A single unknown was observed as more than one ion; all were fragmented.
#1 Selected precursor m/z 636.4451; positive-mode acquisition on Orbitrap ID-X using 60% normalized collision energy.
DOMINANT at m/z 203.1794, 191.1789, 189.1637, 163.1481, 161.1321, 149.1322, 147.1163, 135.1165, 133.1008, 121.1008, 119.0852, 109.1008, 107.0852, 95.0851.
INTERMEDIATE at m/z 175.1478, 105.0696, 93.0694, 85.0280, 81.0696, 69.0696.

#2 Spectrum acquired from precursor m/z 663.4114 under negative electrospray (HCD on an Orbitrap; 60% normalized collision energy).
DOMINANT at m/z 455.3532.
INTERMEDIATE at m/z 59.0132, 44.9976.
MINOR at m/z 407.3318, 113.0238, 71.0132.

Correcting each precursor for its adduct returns 618.4113 from 636.4451 as [M+NH4]+, 618.4132 from 663.4114 as [M+HCOO]-.
Question: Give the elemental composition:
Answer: C36H58O8
Question: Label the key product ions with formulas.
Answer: from the [M+NH4]+ precursor, 203.1794 C15H23+, 191.1789 C14H23+, 189.1637 C14H21+, 121.1008 C9H13+, 95.0851 C7H11+
Question: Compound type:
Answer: Prenol lipids
Question: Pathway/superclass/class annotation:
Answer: Terpenoids; Triterpenoids; Oleanane triterpenoids
Question: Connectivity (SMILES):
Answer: CC1(C)CCC2(C(=O)OC3OC(CO)C(O)C(O)C3O)CCC3(C)C(=CCC4C5(C)CCC(O)C(C)(C)C5CCC43C)C2C1
Question: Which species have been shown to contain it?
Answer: Panax japonicus, Hemsleya macrosperma, Hemsleya graciliflora, Hemsleya chinensis and 5 more
